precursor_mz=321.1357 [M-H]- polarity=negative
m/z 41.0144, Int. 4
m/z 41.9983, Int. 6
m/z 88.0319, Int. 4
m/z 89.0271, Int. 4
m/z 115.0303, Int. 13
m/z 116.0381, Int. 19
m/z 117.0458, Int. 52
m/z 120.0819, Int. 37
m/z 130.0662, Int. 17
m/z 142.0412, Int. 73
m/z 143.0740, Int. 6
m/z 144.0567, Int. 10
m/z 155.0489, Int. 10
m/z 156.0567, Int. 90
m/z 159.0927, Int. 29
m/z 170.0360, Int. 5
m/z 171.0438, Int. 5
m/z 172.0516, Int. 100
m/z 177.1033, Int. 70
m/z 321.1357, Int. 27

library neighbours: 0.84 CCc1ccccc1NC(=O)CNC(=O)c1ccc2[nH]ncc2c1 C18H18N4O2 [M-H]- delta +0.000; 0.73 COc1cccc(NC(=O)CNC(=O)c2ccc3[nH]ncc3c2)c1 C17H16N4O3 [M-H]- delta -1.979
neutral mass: 322.1430
formula: C18H18N4O2
fragments: 177.1033 C10H13N2O-; 172.0516 C9H6N3O-; 156.0567 C9H6N3-; 142.0412 C8H4N3-; 117.0458 C7H5N2-
smiles: Cc1cccc(C)c1NC(=O)CNC(=O)c1ccc2[nH]ncc2c1
instrument: Orbitrap ID-X, MSn scans merged into one pseudo-MS2
collision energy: stepped or merged NCE 20/40/45/60
